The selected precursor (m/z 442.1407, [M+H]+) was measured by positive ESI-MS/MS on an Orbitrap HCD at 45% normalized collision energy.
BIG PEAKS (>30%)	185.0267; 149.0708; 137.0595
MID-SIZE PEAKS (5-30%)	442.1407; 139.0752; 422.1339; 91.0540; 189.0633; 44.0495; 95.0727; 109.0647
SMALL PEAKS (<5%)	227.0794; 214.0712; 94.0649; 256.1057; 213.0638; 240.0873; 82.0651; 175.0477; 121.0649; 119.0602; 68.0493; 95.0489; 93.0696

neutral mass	441.1334
precursor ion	C20H23F3N3O3S+
fragments	422.1339 C20H22F2N3O3S+, 227.0794 C11H10F3N2+, 189.0633 C8H8F3N2+, 185.0267 C8H9O3S+, 109.0647 C7H9O+, 95.0727 C6H9N+, 91.0540 C7H7+, 44.0495 C2H6N+
neutral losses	FH (hydrogen fluoride) to 422.1339
formula	C20H22F3N3O3S
rdbe	10
groups	methoxy; aniline nitrogen; sulfonamide; benzene ring; pyridine; pyrrolidine; trifluoromethyl
smiles	COc1ccc(S(=O)(=O)N2CC3CN(c4ccc(C(F)(F)F)cn4)CC3C2)cc1C
